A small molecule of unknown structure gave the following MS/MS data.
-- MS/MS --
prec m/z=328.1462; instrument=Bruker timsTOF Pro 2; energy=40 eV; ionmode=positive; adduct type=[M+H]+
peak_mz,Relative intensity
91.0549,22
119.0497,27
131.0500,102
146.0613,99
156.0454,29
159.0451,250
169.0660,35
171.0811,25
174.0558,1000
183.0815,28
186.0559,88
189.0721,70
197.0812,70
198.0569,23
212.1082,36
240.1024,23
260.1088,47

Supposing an [M+H]+ ion, M works out to 328.1462 - 1.0073 = 327.1389 Da.
Taking C18H18FN3O2 from the 42 candidates at 10 ppm (+1.9 ppm error, RDBE 11).
Explaining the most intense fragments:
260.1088 C15H15FNO2+, loss of C3H4N2
186.0559 C11H8NO2+, loss of C7H11FN2
174.0558 C10H8NO2+, loss of C8H11FN2
159.0451 C10H7O2+, loss of C8H12FN3
Structural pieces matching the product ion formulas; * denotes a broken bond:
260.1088 *Cc1c(C(=O)NCC2(CF)CC2)oc2ccccc12
186.0559 *CNC(=O)c1oc2ccccc2c1C*
159.0451 *Cc1c(C(*)=O)oc2ccccc12
Our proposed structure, O=C(NCC1(CF)CC1)c1oc2ccccc2c1Cn1cccn1, matches the formula C18H18FN3O2.
